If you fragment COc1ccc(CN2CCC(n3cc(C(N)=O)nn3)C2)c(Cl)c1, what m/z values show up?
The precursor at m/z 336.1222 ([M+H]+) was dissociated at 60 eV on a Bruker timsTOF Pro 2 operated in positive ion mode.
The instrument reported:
<pre>
77.0391:3 [C6H5+]
89.0396:3 [C7H5+]
91.0551:23 [C7H7+]
105.0343:4 [C7H5O+]
112.0081:12 [C6H5Cl+]
125.0160:9 [C7H6Cl+]
140.0028:3
155.0265:100 [C8H8ClO+]
</pre>
Collision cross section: 181.5
